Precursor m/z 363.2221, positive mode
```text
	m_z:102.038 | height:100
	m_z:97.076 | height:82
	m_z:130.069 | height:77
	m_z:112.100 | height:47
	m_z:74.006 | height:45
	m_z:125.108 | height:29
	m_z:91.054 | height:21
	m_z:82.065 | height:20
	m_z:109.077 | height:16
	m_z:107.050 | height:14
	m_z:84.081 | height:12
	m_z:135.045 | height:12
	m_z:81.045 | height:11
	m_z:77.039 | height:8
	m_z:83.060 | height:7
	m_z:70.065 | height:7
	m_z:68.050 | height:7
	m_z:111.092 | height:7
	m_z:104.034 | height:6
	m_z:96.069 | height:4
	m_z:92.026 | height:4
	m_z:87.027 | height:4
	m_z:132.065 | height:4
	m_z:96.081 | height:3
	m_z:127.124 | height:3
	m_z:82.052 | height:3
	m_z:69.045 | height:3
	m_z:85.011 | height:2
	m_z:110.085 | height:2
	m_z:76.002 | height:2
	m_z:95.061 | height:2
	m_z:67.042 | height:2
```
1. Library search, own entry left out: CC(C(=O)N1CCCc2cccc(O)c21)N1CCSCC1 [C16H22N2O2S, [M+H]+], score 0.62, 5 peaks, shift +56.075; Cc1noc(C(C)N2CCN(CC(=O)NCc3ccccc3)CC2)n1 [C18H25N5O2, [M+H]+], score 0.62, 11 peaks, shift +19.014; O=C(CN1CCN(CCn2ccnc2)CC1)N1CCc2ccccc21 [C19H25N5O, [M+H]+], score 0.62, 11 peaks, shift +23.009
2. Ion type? [M+H]+
3. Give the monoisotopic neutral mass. 362.2140
4. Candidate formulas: C19H30N4OS (+2.2 ppm), C24H27FN2 (-2.8 ppm), C11H29ClF2N8O (+7.5 ppm); 33 CHNOPSFCl formulas within 10 ppm
5. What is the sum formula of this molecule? C19H30N4OS
6. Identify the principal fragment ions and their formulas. 130.069 C6H12NS+, 102.038 C4H8NS+, 97.076 C5H9N2+
7. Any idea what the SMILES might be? O=C(CN1CCN(CCN2CCSCC2)CC1)NCc1ccccc1
8. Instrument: Bruker timsTOF Pro 2
9. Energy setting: 60 eV
10. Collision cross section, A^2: 189.1
